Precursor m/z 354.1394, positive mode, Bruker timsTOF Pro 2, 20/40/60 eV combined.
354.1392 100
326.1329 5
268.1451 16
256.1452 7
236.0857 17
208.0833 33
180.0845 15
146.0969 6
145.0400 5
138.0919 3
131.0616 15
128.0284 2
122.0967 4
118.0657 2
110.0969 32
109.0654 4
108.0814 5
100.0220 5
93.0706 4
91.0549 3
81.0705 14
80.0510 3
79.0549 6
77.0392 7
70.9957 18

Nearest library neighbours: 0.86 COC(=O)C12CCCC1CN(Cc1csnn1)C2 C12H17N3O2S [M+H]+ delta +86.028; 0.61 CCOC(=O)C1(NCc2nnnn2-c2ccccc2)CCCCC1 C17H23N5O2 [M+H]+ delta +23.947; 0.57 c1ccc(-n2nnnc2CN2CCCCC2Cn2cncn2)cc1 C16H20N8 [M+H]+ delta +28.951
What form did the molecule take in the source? [M+H]+
Which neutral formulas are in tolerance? C14H22ClF2N3O3 (+1.0 ppm), C18H19N5OS (+3.1 ppm), C10H20F5N5OS (+3.5 ppm), C12H22Cl2FN7 (+6.6 ppm); 69 CHNOPSFCl formulas within 10 ppm
Which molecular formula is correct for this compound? C18H19N5OS
Annotated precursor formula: C18H20N5OS+
Give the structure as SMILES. c1ccc(-c2noc(C34CCCC3CN(Cc3csnn3)C4)n2)cc1
